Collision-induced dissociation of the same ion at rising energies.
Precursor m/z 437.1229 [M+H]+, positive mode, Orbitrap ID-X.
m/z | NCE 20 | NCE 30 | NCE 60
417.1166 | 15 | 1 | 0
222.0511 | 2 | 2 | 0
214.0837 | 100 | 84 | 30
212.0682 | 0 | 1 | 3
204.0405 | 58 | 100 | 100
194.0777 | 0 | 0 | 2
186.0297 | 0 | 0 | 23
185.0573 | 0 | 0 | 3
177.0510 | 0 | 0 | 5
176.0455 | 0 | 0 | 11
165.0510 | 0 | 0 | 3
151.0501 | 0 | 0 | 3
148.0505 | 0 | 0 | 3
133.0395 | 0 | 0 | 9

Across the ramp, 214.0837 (C11H11F3N+) is the base peak at the low end and 204.0405 (C9H6N3O3+) at the high end.
Question: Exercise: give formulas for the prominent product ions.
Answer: 417.1166 C20H16F3N4O3+; 214.0837 C11H11F3N+; 204.0405 C9H6N3O3+; 186.0297 C9H4N3O2+; 176.0455 C8H6N3O2+
Question: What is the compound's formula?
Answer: C20H16F4N4O3
Question: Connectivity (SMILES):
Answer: Cc1cc(C(=O)N2CCC(F)(c3cccc(C(F)(F)F)c3)C2)nc2[nH]c(=O)[nH]c(=O)c12
